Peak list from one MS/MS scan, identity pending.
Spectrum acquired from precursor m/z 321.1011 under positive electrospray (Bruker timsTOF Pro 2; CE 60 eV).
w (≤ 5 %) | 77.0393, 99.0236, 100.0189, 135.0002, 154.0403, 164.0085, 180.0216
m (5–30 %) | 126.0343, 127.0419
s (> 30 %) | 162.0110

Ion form [M+H]+; neutral M computed as 321.1011 - 1.0073 = 320.0938.
We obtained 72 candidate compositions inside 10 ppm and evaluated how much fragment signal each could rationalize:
C14H16N4O3S -1.5 ppm, 100%
C16H17ClN2O3 +3.3 ppm, 99%
C15H17N2O4P +3.8 ppm, 100%
C14H14ClFN6 -4.5 ppm, 99%
C14H13FN4O4 +5.4 ppm, 98%
Tie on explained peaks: C16H17ClN2O3 vs C14H16N4O3S. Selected C16H17ClN2O3 at +3.3 ppm, RDBE 9.
Top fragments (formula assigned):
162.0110 C9H5ClN+, loss of C7H13NO3
127.0419 C9H5N+, loss of C7H13ClNO3
126.0343 C9H4N+, loss of C7H14ClNO3
Taken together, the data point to 7-chloro-N-[(4-hydroxyoxan-4-yl)methyl]quinoline-2-carboxamide (C16H17ClN2O3; O=C(NCC1(O)CCOCC1)c1ccc2ccc(Cl)cc2n1).
